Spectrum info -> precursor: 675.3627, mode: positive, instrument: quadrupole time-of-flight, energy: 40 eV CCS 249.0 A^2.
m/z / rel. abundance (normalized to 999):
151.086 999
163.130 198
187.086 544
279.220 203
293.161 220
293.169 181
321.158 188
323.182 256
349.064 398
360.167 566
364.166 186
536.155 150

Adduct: [2M+H]+
Formula: C20H23N3O2
Name: 2-[({[1-(2-methylphenyl)cyclopropyl]methyl}carbamoyl)amino]-2-phenylacetamide
Smiles: Cc1ccccc1C1(CNC(=O)NC(C(N)=O)c2ccccc2)CC1
